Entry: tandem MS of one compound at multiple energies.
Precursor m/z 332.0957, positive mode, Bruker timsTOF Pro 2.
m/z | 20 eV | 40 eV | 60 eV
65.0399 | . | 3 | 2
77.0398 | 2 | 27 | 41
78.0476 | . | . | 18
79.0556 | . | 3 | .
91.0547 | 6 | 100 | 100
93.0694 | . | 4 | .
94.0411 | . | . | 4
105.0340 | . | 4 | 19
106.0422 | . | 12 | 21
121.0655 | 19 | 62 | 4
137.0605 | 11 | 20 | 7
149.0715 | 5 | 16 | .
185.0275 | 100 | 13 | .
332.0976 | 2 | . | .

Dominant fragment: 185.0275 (C8H9O3S+) at low energy, 91.0547 (C7H7+) at high energy.
Adduct	[M+H-H2O]+
Fragments	185.0275 C8H9O3S+, 137.0605 C8H9O2+, 121.0655 C8H9O+, 106.0422 C7H6O+, 105.0340 C7H5O+, 91.0547 C7H7+, 78.0476 C6H6+, 77.0398 C6H5+
Formula	C17H19NO5S
Smiles	COc1ccc(S(=O)(=O)NCCc2ccccc2C(=O)O)cc1C
